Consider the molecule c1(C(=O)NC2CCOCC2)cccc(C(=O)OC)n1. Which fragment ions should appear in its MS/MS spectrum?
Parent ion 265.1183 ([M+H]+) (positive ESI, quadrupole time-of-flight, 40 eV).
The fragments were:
67.055:3[C5H7+] 78.035:3[C5H4N+] 92.050:11[C6H6N+] 103.030:3[C6H3N2+] 104.014:8[C6H2NO+] 106.030:2[C6H4NO+] 121.040:25[C6H5N2O+] 122.024:10[C6H4NO2+] 136.040:100[C7H6NO2+] 149.035:5[C7H5N2O2+] 164.034:7[C8H6NO3+]
